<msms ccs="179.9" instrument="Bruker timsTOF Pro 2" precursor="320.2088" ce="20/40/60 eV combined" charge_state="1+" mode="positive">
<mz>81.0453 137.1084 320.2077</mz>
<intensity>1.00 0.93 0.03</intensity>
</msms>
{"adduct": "[M+H]+", "neutral_mass": "319.2008", "formula": "C16H25N5O2", "precursor_ion": "C16H26N5O2+", "smiles": "Cc1noc(C2CCC(CNCc3cnn(C(C)(C)C)c3)O2)n1", "name": "[(1-tert-butyl-1H-pyrazol-4-yl)methyl]({[(2R,5S)-5-(3-methyl-1,2,4-oxadiazol-5-yl)oxolan-2-yl]methyl})amine"}
